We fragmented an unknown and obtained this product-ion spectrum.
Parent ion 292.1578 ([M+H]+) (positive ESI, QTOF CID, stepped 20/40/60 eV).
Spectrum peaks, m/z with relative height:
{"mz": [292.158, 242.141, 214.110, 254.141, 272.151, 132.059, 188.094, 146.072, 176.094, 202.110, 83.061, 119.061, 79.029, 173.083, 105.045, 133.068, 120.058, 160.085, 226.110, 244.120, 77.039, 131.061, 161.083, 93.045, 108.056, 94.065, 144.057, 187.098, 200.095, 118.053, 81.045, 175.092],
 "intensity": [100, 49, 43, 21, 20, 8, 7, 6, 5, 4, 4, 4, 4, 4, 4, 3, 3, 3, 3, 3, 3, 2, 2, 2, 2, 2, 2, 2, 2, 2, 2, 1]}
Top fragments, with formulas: 272.151 C14H18N5O+; 119.061 C7H7N2+; 105.045 C6H5N2+; 83.061 C4H7N2+; 79.029 C4H3N2+
Q: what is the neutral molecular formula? C14H18FN5O
Which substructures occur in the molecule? alcohol, piperidine, pyrazole
2D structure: c1cc(-n2ccc(C)n2)nnc1N1CCCC(F)(CO)C1
